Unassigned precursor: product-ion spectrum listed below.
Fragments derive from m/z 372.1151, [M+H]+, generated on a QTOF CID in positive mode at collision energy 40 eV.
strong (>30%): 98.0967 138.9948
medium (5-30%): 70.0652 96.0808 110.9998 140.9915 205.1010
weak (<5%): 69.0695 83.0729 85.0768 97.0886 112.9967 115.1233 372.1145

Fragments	138.9948 C7H4ClO+; 110.9998 C6H4Cl+; 98.0967 C6H12N+; 96.0808 C6H10N+; 70.0652 C4H8N+
Formula	C16H22ClN3O3S
Rdbe	7
Smiles	CN1CCC(NS(=O)(=O)C2CN(C(=O)c3cccc(Cl)c3)C2)CC1
